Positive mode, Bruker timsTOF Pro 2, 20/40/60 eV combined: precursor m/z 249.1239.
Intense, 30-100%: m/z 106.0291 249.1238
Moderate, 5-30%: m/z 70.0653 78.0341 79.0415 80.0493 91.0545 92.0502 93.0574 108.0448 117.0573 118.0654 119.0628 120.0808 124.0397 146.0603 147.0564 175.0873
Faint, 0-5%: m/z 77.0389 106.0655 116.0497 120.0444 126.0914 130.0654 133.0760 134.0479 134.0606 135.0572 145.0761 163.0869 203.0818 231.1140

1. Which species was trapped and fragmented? [M+H]+
2. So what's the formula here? C13H16N2O3
3. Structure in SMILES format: CC(CN(C(=O)c1cccnc1)C1CC1)C(=O)O
